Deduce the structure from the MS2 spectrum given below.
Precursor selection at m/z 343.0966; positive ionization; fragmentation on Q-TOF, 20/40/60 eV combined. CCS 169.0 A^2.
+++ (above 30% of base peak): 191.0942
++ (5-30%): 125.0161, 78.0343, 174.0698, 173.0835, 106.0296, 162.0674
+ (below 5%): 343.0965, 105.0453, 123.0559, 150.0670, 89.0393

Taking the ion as [M+H]+, the neutral mass is 343.0966 - 1.0073 = 342.0893 Da.
formula_candidates=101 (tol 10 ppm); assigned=C17H15ClN4O2; error=+2.8 ppm; rdbe=12
Product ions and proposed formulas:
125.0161 C7H6Cl+, loss of C10H10N4O2; chlorobenzyl
78.0343 C5H4N+, loss of C12H12ClN3O2
Bond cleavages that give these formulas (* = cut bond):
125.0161 *Cc1ccccc1Cl
78.0343 *c1ccccn1
Final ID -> O=C(Cc1ccccc1Cl)NCCc1noc(-c2ccccn2)n1 | C17H15ClN4O2
